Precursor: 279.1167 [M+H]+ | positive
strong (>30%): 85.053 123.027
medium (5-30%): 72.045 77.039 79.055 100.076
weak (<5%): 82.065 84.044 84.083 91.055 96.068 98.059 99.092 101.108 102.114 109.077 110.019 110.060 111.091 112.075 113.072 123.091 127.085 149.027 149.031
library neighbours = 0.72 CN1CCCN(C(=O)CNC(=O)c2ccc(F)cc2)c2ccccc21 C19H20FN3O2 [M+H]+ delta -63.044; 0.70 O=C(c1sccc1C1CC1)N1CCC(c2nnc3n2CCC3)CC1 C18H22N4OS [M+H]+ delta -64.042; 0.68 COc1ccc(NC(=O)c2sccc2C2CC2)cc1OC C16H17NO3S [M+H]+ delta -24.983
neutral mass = 278.1089
candidate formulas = C22H14 (-0.5 ppm), C14H18N2O2S (+1.9 ppm), C7H15FN8OS (+7.4 ppm); 28 CHNOPSFCl formulas within 10 ppm
formula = C14H18N2O2S
fragments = 123.027 C7H7S+; 113.072 C5H9N2O+; 111.091 C6H11N2+; 100.076 C5H10NO+; 85.053 C4H7NO+; 79.055 C6H7+; 77.039 C6H5+; 72.045 C3H6NO+
rdbe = 7
groups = amide, lactam, thioether, benzene ring, piperazine
smiles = CCC1C(=O)NCCN1C(=O)CSc1ccccc1
instrument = Bruker timsTOF Pro 2
collision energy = 60 eV
ccs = 160.3
